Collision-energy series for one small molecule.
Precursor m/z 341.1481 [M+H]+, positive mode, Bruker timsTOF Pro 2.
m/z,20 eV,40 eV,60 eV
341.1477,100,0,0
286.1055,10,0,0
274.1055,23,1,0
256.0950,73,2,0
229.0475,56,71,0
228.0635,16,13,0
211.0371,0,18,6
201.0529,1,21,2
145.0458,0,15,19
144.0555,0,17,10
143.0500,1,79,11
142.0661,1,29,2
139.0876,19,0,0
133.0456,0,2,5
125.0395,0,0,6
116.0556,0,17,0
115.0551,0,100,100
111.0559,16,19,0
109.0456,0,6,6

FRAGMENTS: 286.1055 C14H15F3NO2+, 274.1055 C13H15F3NO2+, 256.0950 C13H13F3NO+, 229.0475 C11H8F3O2+, 228.0635 C11H9F3NO+, 211.0371 C11H6F3O+, 201.0529 C10H8F3O+, 145.0458 C7H7F2O+
FORMULA: C17H19F3N2O2
SMILES: CCN(CC(C)C#N)C(=O)C1CC1c1ccccc1OC(F)(F)F
NAME: N-(2-cyano-2-methylethyl)-N-ethyl-2-[2-(trifluoromethoxy)phenyl]cyclopropane-1-carboxamide
